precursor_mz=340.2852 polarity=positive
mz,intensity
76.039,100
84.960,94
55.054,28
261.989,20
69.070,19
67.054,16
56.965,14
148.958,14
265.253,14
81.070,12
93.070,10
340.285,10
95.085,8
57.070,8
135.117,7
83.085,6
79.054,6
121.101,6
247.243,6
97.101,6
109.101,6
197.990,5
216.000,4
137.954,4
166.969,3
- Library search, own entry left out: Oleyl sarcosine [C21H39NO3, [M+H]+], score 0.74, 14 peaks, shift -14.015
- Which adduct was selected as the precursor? [M+H]+
- Proposed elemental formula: C20H37NO3
- Annotate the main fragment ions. 76.039 C2H6NO2+, 69.070 C5H9+, 55.054 C4H7+
- Assign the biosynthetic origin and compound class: Fatty acids / Fatty amides / N-acyl amines
- Predicted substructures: carboxylic acid; amide; long alkyl chain
- Suggested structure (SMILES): CCCCCCCCC=CCCCCCCCC(=O)NCC(=O)O
- Name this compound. N-oleoylglycine
- Instrument: Orbitrap ID-X, MSn scans merged into one pseudo-MS2
- Energy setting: NCE 15/20/40/60 merged
